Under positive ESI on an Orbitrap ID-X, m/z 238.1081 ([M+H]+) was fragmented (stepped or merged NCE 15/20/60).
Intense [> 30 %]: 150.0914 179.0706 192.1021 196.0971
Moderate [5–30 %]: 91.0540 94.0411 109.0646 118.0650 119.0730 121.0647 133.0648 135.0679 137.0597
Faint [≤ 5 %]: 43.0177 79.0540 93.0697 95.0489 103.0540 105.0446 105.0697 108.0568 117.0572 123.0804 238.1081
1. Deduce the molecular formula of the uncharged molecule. C12H15NO4
2. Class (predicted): Organic acids and derivatives > Carboxylic acids and derivatives > Amino acids, peptides, and analogues
3. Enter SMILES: COc1ccc(CC(NC(C)=O)C(=O)O)cc1
4. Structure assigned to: 2-acetamido-3-(4-methoxyphenyl)propanoic Acid
